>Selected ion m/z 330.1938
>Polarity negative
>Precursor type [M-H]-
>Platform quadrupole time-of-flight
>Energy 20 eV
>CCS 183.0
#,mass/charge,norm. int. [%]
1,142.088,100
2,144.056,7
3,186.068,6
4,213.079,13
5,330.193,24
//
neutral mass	331.2008
candidate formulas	C17H25N5O2 (+0.8 ppm), C17H33NOS2 (+2.2 ppm), C12H25F4N5O (+4.7 ppm), C14H29N5O2S (-9.4 ppm), C9H26FN7O5 (+9.5 ppm); 16 CHNOPSFCl formulas within 10 ppm
formula	C17H25N5O2
smiles	CC(NC(=O)NC(CO)CC(C)C)c1cccc(-n2cncn2)c1
